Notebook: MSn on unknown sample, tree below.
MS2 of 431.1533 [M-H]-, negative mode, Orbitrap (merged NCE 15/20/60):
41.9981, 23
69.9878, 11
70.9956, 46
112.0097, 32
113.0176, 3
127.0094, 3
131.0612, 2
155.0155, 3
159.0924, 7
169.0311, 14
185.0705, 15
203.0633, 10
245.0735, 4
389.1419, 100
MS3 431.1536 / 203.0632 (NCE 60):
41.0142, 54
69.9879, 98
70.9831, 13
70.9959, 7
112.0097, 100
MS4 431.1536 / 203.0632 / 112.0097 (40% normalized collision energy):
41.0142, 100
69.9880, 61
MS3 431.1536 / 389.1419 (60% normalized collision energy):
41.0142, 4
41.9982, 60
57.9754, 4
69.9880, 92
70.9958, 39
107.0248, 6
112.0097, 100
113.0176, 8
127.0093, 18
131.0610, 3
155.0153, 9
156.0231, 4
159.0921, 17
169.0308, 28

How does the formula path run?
C24H23N4O2S-, minus C2H2O gives C22H21N4OS-
What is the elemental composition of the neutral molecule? C24H24N4O2S
Chemical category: Organoheterocyclic compounds > Indoles and derivatives > Indoles
In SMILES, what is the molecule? CC(=O)N(Cc1ccccc1)c1nc(C)c(C(=O)NCCc2c[nH]c3ccccc23)s1
